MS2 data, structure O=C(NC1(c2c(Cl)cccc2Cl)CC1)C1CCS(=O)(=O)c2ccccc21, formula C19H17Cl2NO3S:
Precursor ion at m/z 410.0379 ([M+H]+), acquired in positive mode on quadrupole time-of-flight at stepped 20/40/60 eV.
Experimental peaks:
{"masses": [115.0552, 116.0630, 117.0706, 135.0274, 149.0162, 150.0242, 151.0227, 181.0328, 184.9925, 202.0196, 209.0274, 410.0390],
 "heights": [24, 39, 24, 25, 10, 17, 16, 100, 17, 42, 19, 39]}
